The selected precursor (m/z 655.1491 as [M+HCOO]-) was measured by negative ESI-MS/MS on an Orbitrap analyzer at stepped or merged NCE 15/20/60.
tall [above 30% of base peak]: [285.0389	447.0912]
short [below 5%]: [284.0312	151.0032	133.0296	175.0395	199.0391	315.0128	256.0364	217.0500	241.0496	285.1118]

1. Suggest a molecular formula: C27H30O16
2. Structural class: Phenylpropanoids and polyketides > Flavonoids > Flavonoid glycosides
3. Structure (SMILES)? O=c1cc(-c2ccc(OC3OC(CO)C(O)C(O)C3O)c(OC3OC(CO)C(O)C(O)C3O)c2)oc2cc(O)cc(O)c12
4. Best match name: Luteolin 3',4'-di-O-beta-D-glucopyranoside
